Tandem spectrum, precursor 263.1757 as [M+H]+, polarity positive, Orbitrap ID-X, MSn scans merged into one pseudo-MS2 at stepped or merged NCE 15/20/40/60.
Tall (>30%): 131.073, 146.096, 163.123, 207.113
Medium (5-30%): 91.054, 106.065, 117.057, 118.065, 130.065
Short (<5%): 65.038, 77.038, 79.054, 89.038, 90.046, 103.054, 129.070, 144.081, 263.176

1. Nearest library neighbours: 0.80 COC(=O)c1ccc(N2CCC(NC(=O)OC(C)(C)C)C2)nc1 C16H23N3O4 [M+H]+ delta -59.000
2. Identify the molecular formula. C15H22N2O2
3. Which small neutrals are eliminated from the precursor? C4H8 (butene) to 207.113; C5H8O2 (a Boc group, as isobutene + CO2) to 163.123
4. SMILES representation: CC(C)(C)OC(=O)NCC1CNc2ccccc2C1
